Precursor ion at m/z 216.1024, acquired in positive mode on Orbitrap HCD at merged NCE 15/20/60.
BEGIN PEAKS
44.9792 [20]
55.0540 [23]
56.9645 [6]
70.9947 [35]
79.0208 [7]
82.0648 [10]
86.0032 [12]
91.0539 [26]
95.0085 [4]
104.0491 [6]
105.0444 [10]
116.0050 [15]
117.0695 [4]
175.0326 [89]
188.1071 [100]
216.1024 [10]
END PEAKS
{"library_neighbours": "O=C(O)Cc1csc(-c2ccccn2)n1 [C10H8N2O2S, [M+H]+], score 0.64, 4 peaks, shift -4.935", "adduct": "[M+H-H2O]+", "formula": "C13H15NO3", "fragments": "188.1071 C12H14NO+, 91.0539 C7H7+, 55.0540 C4H7+", "diagnostic_ions": "91.0539 = benzyl/tropylium", "name": "2-(2-oxopiperidin-1-yl)-2-phenylacetic acid", "smiles": "O=C(O)C(c1ccccc1)N1CCCCC1=O"}
